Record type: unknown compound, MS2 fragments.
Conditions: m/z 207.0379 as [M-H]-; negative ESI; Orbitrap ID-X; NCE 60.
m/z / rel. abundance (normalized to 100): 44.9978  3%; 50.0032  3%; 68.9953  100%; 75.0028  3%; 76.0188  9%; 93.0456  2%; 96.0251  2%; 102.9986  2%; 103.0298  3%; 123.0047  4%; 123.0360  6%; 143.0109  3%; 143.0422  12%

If [M-H]- is correct, the neutral compound is 207.0379 + 1.0073 = 208.0452 Da.
Mass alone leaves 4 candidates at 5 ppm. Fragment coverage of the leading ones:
C5H12N4OS2 -0.4 ppm, 11%
C10H6F2N2O +1.7 ppm, 27%
C7H7F3N2O2 -3.8 ppm, 92%
With C7H7F3N2O2, the peak at m/z 68.9953 becomes CF3-; with C10H6F2N2O it stays unassigned.
Fragments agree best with C7H7F3N2O2, which has 4 rings plus double bonds and a -3.8 ppm error.
Product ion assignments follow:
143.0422 C6H5F2N2-, loss of CHFO2
123.0360 C6H4FN2-, loss of CH2F2O2
76.0188 C5H2N-, loss of C2H4F3NO2
68.9953 CF3-, loss of C6H6N2O2
The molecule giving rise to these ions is Cc1cc(C(F)(F)F)nn1CC(=O)O (C7H7F3N2O2).
